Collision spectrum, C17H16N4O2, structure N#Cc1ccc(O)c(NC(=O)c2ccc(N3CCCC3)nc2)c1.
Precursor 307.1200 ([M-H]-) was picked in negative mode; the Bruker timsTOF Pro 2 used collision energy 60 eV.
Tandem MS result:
159.020	100	C8H3N2O2-
143.026	30	C8H3N2O-
132.033	15	C7H4N2O-
116.014	5	C7H2NO-
259.062	5	C15H7N4O-
115.029	2	C7H3N2-
234.067	2	C14H8N3O-
CCS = 181.3
